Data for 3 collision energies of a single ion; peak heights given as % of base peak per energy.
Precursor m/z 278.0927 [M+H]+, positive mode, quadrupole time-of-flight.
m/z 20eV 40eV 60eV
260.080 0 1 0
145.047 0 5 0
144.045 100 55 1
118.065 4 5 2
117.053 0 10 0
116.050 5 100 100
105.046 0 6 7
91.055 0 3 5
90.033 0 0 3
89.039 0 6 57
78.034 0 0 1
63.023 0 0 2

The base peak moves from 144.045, C9H6NO+, at the lowest energy to 116.050, C8H6N+, at the highest.
Fragments	144.045 C9H6NO+, 116.050 C8H6N+
Formula	C16H11N3O2
Smiles	N#Cc1ccc(O)c(NC(=O)c2cccc3cc[nH]c23)c1
Name	N-(5-cyano-2-hydroxyphenyl)-1H-indole-7-carboxamide
